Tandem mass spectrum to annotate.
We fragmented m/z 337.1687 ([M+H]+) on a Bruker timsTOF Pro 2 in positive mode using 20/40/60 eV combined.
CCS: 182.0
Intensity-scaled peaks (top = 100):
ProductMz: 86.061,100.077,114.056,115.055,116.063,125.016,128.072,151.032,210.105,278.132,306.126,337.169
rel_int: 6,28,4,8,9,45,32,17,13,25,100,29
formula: C18H25ClN2O2
smiles: CNC(=O)CCCC(=O)N1CCCCCC1c1ccc(Cl)cc1
name: 5-[2-(4-chlorophenyl)azepan-1-yl]-N-methyl-5-oxopentanamide
